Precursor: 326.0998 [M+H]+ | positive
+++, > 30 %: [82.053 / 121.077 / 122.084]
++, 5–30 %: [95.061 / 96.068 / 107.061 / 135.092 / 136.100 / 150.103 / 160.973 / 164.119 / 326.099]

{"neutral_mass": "325.0919", "formula": "C14H19N3O2S2", "groups": "sulfonamide, thiophene, imidazole", "smiles": "Cc1ccc(S(=O)(=O)N(C)CC2CCc3nccn3C2)s1", "instrument": "Bruker timsTOF Pro 2", "collision_energy": "40 eV", "ccs": "170.6"}
